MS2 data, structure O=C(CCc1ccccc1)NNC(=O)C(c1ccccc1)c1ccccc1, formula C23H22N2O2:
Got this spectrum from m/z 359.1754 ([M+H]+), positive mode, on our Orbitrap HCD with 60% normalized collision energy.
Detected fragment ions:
- S, >30%: 105.069 [C8H9+]; 167.085 [C13H11+]
- M, 5-30%: 91.054 [C7H7+]; 121.076 [C7H9N2+]; 130.065 [C9H8N+]; 152.062; 165.070 [C13H9+]; 166.077 [C13H10+]
- W, <5%: 103.054 [C8H7+]; 132.044 [C8H6NO+]
